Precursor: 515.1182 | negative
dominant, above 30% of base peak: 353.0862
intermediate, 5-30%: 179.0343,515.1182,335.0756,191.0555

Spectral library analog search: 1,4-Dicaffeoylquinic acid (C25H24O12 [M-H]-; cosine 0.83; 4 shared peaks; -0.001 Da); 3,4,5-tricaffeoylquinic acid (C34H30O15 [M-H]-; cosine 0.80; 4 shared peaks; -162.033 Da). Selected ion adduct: [M-H]-. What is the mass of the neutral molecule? 516.1268. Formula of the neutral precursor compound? C25H24O12. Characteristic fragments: 191.0555 = quinate; 179.0343 = caffeate. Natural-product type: Shikimates and Phenylpropanoids; Phenylpropanoids (C6-C3). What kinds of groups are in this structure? carboxylic acid; ester; phenol; alcohol; benzene ring. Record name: Cynarin. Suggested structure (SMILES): c1(O)ccc(C=CC(=O)OC2CC(OC(=O)C=Cc3ccc(O)c(O)c3)(C(=O)O)CC(O)C2O)cc1O. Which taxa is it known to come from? Echinacea angustifolia, Cynara cardunculus, among others. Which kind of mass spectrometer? Orbitrap ID-X. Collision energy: NCE 20.
